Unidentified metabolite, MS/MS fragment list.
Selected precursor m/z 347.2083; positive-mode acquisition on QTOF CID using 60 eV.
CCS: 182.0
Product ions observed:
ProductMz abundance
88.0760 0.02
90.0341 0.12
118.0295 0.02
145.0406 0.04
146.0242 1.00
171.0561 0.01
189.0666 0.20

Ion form [M+H]+; neutral M computed as 347.2083 - 1.0073 = 346.2010.
28 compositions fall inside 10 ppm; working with C18H26N4O3 (+1.5 ppm; RDBE 8).
Fragment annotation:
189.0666 C10H9N2O2+, loss of C8H18N2O
145.0406 C8H5N2O+, loss of C10H22N2O2
Interpreted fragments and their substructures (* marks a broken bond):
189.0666 *c1nc2ccccc2c(=O)n1CCO
145.0406 *c1nc2ccccc2c(=O)n1*
Correct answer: CC1(C)CN(c2nc3ccccc3c(=O)n2CCO)CCN1CCO with formula C18H26N4O3
